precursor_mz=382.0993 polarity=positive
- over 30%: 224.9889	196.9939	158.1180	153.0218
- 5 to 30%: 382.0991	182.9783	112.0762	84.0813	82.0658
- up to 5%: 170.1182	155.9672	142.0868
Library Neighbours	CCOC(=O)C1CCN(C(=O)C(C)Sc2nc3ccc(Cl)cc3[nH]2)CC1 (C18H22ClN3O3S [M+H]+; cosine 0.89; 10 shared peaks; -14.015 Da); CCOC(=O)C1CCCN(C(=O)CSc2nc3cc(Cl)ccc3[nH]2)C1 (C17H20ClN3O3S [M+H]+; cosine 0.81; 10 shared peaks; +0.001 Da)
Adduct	[M+H]+
Candidate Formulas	C25H16ClNO (0.0 ppm), C17H20ClN3O3S (+1.7 ppm), C9H24ClN5O5S2 (+3.4 ppm), C15H17ClFN7S (-4.8 ppm), C11H18F3NO10 (+9.8 ppm); 154 CHNOPSFCl formulas within 10 ppm
Formula	C17H20ClN3O3S
Precursor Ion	C17H21ClN3O3S+
Diagnostic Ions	84.0813 = tetrahydropyridinium (piperidine type)
Rdbe	9
Smiles	CCOC(=O)C1CCN(C(=O)CSc2nc3ccc(Cl)cc3[nH]2)CC1
Instrument	Bruker timsTOF Pro 2
Collision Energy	stepped 20/40/60 eV
Ccs	195.3
